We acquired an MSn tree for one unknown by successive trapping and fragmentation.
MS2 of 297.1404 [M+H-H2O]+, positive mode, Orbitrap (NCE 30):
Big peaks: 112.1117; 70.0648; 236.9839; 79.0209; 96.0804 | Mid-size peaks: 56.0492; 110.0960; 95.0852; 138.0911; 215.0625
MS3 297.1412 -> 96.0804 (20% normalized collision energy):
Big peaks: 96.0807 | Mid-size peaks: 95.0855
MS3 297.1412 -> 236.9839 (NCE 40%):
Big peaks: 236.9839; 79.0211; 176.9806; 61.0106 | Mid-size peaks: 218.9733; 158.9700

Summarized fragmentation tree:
C15H19F2N2O2+ -(C9H9F2NO2)-> C6H10N+
- Deduce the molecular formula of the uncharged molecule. C15H20F2N2O3
- Suggested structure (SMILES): CCC1(O)CCN(C(=O)Nc2cc(F)c(F)cc2OC)CC1
